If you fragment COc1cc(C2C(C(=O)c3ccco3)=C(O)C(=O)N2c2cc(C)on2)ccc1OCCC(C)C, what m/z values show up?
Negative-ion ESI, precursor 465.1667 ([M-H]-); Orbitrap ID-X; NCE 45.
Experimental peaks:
{{41.9979, 54.2}  {82.0290, 44.8}  {135.0077, 59.4}  {199.0385, 92.9}  {213.0541, 62.1}  {214.0620, 100.0}  {226.0619, 28.1}  {227.0333, 91.6}  {241.0488, 40.2}  {242.0566, 34.7}  {255.0281, 55.3}  {313.1424, 71.8}}
